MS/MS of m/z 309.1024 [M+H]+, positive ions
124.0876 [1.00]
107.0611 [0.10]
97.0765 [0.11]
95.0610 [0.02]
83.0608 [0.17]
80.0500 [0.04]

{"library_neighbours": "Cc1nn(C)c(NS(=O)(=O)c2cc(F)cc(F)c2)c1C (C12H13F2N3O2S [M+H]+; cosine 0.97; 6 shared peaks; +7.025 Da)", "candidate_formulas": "C21H12N2O (+0.5 ppm), C13H16N4O3S (+2.6 ppm), C20H17ClO (-5.4 ppm), C14H17N2O4P (+8.2 ppm), C13H13FN4O4 (+9.9 ppm); 55 CHNOPSFCl formulas within 10 ppm", "formula": "C13H16N4O3S", "name": "4-[(1,3,4-trimethyl-1H-pyrazol-5-yl)sulfamoyl]benzamide", "smiles": "Cc1c(C)nn(C)c1NS(=O)(=O)c1ccc(C(N)=O)cc1", "instrument": "Bruker timsTOF Pro 2", "collision_energy": "60 eV", "ccs": "171.1"}
